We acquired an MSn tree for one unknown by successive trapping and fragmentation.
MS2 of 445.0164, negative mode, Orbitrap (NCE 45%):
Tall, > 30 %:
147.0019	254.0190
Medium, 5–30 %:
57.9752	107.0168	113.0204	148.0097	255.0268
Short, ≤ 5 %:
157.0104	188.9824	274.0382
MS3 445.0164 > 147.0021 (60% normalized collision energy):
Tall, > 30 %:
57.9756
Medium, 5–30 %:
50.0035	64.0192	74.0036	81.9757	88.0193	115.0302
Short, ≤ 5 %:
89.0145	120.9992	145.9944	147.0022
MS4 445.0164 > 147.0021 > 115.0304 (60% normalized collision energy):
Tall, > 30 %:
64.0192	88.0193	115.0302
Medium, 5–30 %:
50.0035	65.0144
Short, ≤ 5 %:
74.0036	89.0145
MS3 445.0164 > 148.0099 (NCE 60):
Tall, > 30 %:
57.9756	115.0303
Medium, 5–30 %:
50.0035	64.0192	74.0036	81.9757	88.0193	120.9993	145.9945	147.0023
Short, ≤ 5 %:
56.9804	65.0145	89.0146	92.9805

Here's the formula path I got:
C17H15F2N2O4S3- -(C10H12F2O4S2)-> C7H3N2S- -(S)-> C7H3N2-
C17H15F2N2O4S3- -(C10H11F2O4S2)-> C7H4N2S-
Adduct: [M-H]-
Formula: C17H16F2N2O4S3
Name: 1-(3,5-DIFLUOROPHENYL)-N-[2-(PROPANE-1-SULFONYL)-1,3-BENZOTHIAZOL-6-YL]METHANESULFONAMIDE
Smiles: c1(F)cc(F)cc(CS(=O)(=O)Nc2ccc3nc(S(=O)(=O)CCC)sc3c2)c1
